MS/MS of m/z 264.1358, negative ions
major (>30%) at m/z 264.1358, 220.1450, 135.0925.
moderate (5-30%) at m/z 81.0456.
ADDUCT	[M-H]-
FORMULA	C13H19N3O3
FRAGMENTS	220.1450 C12H18N3O-; 135.0925 C8H11N2-; 81.0456 C4H5N2-
NEUTRAL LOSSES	CO2 (carbon dioxide) to 220.1450
RDBE	6
SMILES	CCCN1C(=O)CCC(C(=O)O)C1c1cncn1C
NAME	2-(1-methyl-1H-imidazol-5-yl)-6-oxo-1-propylpiperidine-3-carboxylic acid
INSTRUMENT	Bruker timsTOF Pro 2
COLLISION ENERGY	20/40/60 eV combined
CCS	162.4
